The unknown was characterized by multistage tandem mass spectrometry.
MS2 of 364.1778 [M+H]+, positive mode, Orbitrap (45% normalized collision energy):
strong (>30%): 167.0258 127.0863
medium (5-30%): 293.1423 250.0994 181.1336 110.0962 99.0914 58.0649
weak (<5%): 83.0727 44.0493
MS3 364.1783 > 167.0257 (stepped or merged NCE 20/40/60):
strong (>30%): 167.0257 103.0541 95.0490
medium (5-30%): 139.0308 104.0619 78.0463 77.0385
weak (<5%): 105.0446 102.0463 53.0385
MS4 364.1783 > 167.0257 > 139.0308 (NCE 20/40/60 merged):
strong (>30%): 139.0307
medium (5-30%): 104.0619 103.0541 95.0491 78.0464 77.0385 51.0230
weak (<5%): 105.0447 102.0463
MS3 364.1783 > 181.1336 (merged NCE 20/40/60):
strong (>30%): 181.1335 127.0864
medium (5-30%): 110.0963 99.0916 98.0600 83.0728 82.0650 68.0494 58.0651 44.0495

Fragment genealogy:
C19H27ClN3O2+ -(C10H19N3O)-> C9H8ClO+ -(CO)-> C8H8Cl+
C19H27ClN3O2+ -(C9H10ClNO)-> C10H17N2O+
Formula	C19H26ClN3O2
Smiles	Cc1cc(Cl)c(C(=O)NC2CCN(C3CCN(C)C3=O)CC2)cc1C
